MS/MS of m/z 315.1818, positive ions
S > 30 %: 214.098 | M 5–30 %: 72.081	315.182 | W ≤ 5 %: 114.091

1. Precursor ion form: [M+H]+
2. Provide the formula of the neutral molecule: C17H22N4O2
3. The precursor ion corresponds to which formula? C17H23N4O2+
4. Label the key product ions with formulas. 214.098 C12H12N3O+, 114.091 C6H12NO+, 72.081 C4H10N+
5. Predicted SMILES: COc1ccnc(Nc2ccc(CN(C(C)=O)C(C)C)cc2)n1
6. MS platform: Orbitrap ID-X
7. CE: 15% (normalized)
